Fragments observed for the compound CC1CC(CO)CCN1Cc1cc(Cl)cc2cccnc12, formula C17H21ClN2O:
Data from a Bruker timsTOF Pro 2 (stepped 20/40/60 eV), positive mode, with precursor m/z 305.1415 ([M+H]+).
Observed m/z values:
79.0554 10
141.0585 27
176.0278 100
195.0420 10
305.1423 79
